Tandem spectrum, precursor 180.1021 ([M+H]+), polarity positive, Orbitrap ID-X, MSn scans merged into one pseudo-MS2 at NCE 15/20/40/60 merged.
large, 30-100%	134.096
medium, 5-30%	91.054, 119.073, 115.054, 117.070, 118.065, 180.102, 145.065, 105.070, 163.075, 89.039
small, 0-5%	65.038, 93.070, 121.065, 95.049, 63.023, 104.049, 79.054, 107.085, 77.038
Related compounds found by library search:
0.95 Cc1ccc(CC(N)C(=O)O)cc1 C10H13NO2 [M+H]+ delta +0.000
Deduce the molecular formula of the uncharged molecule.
C10H13NO2
Give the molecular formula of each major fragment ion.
134.096 C9H12N+, 119.073 C8H9N+, 91.054 C7H7+
Which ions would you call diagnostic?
91.054 = benzyl/tropylium
Functional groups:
carboxylic acid, primary amine, benzene ring
Best-matching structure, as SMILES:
Cc1cccc(CC(N)C(=O)O)c1
Can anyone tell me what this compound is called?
3-Methyl-L-phenylalanine
